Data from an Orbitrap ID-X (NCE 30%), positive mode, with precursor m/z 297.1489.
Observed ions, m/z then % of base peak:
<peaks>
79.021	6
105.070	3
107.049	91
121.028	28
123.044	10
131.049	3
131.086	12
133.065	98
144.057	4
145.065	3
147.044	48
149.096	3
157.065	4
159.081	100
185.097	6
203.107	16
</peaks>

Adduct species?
[M+H]+
Candidate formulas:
C19H20O3 (+1.3 ppm), C9H18F2N6O3 (+2.6 ppm), C11H24N2O5S (+3.5 ppm); 14 CHNOPSFCl formulas within 5 ppm
Provide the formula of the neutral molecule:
C19H20O3
Formula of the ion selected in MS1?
C19H21O3+
What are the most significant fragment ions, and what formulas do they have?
203.107 C13H15O2+; 159.081 C11H11O+; 147.044 C9H7O2+; 133.065 C9H9O+; 107.049 C7H7O+
Chemical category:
Phenylpropanoids and polyketides > Diarylheptanoids > Linear diarylheptanoids
List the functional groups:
ketone, phenol, benzene ring
Putative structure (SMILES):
O=C(C=Cc1ccc(O)cc1)CCCCc1ccc(O)cc1
